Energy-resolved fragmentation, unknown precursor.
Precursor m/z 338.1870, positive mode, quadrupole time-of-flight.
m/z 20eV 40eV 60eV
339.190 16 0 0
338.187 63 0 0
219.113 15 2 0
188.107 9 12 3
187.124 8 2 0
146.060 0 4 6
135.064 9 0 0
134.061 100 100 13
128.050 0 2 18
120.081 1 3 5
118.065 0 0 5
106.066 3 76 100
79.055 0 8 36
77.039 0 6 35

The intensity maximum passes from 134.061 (C8H8NO+) at low energy to 106.066 (C7H8N+) at high energy.
{"adduct": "[M+H]+", "fragments": "219.113 C12H15N2O2+, 188.107 C12H14NO+, 134.061 C8H8NO+, 128.050 C9H6N+, 106.066 C7H8N+, 79.055 C6H7+, 77.039 C6H5+", "formula": "C20H23N3O2", "name": "N-[4-(2,3-dihydro-1H-indol-1-yl)-4-oxobutyl]-2,6-dimethylpyridine-3-carboxamide", "smiles": "Cc1ccc(C(=O)NCCCC(=O)N2CCc3ccccc32)c(C)n1"}
